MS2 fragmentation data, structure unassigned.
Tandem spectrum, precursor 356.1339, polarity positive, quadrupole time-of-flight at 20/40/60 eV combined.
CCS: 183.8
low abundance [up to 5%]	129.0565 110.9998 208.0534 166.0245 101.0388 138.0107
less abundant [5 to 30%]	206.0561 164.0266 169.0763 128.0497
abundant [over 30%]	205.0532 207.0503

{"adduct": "[M+H]+", "formula": "C17H20ClF2N3O", "groups": "alcohol, tertiary amine, benzene ring, piperidine, pyrazole, aryl chloride", "smiles": "Cc1nn(-c2ccccc2Cl)cc1CN1CCC(O)(C(F)F)CC1", "name": "1-{[1-(2-chlorophenyl)-3-methyl-1H-pyrazol-4-yl]methyl}-4-(difluoromethyl)piperidin-4-ol"}
